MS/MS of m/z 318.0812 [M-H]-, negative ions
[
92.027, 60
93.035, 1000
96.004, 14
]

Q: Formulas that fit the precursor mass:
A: C16H17NO4S (+2.0 ppm), C18H19Cl2N (-3.1 ppm), C11H15ClF5N3 (+3.2 ppm), C10H18N5O3PS (+5.3 ppm), C9H14FN7O3S (+6.9 ppm); 57 CHNOPSFCl formulas within 10 ppm
Q: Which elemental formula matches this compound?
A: C16H17NO4S
Q: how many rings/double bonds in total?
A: 9
Q: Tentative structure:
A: Cc1cc(C(=O)NCCOc2ccc(C(=O)O)cc2)c(C)s1
Q: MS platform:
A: Bruker timsTOF Pro 2
Q: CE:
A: 60 eV
Q: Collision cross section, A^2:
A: 174.8
